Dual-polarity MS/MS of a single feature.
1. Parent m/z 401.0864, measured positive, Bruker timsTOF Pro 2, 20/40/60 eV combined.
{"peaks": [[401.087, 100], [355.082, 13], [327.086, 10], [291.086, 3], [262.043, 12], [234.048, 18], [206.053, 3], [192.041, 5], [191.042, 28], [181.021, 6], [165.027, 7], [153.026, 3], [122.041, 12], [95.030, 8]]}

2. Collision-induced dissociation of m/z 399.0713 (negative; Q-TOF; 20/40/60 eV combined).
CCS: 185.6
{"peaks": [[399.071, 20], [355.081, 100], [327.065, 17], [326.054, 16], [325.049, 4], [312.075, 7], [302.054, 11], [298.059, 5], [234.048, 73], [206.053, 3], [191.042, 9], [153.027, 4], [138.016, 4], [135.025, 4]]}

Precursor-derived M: 400.0791 from 401.0864 as [M+H]+; 400.0786 from 399.0713 as [M-H]-.
Top-ranked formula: C19H11F3N4O3. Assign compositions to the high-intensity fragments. from the [M+H]+ precursor, 355.082 C18H10F3N4O+, 327.086 C17H10F3N4+, 95.030 C6H4F+. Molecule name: 3-[9,10-difluoro-3-(4-fluorophenyl)-2-oxo-2H-[1,2,4]triazino[2,3-c]quinazolin-6-yl]propanoic acid. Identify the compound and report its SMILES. O=C(O)CCc1nc2cc(F)c(F)cc2c2nc(=O)c(-c3ccc(F)cc3)nn12.
